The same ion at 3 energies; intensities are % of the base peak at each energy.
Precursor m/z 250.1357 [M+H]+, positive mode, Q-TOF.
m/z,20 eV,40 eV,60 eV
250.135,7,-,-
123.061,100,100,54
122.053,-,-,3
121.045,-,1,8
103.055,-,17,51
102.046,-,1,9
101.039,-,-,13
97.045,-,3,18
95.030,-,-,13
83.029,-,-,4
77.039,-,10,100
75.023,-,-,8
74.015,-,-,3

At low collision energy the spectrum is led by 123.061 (C8H8F+); at high energy, 77.039 (C6H5+) takes over.
FORMULA	C13H16FN3O
SMILES	c1c(F)ccc(CNc2nnc(C(C)C)o2)c1C
